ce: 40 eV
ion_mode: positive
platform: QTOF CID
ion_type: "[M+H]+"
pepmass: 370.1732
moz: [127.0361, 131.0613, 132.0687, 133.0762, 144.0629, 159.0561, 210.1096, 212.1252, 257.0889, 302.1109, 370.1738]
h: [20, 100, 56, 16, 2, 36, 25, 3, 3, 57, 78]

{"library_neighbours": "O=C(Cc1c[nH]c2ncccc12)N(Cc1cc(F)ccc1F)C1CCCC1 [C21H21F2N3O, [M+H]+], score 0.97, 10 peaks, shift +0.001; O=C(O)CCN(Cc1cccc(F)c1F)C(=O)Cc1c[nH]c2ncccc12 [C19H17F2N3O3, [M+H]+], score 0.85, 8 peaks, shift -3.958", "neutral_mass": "369.1653", "formula": "C21H21F2N3O", "precursor_ion": "C21H22F2N3O+", "fragments": "302.1109 C16H14F2N3O+; 210.1096 C12H14F2N+; 159.0561 C9H7N2O+; 132.0687 C8H8N2+; 127.0361 C7H5F2+", "smiles": "O=C(Cc1c[nH]c2ncccc12)N(Cc1c(F)cccc1F)C1CCCC1"}
